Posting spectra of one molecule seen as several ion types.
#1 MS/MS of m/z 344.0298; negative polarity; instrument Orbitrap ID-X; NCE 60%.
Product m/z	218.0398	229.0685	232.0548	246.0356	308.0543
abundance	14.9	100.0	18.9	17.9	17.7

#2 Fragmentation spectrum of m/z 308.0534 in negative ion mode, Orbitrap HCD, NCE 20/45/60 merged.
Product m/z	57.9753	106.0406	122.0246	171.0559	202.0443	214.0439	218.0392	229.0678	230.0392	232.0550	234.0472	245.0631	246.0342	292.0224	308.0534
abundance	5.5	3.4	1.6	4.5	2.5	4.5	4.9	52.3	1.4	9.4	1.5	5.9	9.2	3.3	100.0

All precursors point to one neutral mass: 309.0604 from 344.0298 as [M+Cl]-; 309.0607 from 308.0534 as [M-H]-.
1. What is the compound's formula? C13H15N3O2S2
2. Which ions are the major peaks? from the [M+Cl]- precursor, 308.0543 C13H14N3O2S2-; 232.0548 C11H10N3OS-; 229.0685 C12H11N3S-; 218.0398 C10H8N3OS-
3. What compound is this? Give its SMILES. CSc1ncc(C)c(Nc2ccc(S(C)(=O)=O)cc2)n1
